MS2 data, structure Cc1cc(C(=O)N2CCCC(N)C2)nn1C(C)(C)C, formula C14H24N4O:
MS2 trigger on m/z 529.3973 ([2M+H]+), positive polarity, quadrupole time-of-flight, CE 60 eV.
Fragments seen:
<peaks>
192.1156[100%],
84.0807[48%] = C5H10N+,
109.0408[22%] = C5H5N2O+,
209.1394[18%] = C10H17N4O+,
126.0681[14%]
</peaks>
CCS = 231.8
